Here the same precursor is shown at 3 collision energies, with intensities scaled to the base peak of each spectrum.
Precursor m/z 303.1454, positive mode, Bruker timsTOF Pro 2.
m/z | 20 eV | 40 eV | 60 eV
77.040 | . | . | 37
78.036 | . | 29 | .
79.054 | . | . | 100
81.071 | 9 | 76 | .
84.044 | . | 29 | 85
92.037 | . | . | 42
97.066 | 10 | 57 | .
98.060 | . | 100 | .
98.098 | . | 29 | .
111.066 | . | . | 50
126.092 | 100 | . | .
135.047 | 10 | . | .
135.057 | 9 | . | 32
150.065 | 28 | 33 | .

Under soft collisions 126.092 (C7H12NO+) leads; under hard collisions 79.054 (C6H7+) leads.
1. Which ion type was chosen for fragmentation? [M+H]+
2. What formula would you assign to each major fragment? 150.065 C7H8N3O+; 126.092 C7H12NO+; 98.098 C6H12N+; 97.066 C6H9O+; 92.037 C5H4N2+; 84.044 C4H6NO+; 81.071 C6H9+; 79.054 C6H7+
3. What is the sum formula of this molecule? C15H18N4O3
4. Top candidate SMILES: COc1ncccc1-c1noc(C2(C(C)C)CNC(=O)C2)n1
5. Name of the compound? 4-[3-(2-methoxypyridin-3-yl)-1,2,4-oxadiazol-5-yl]-4-(propan-2-yl)pyrrolidin-2-one
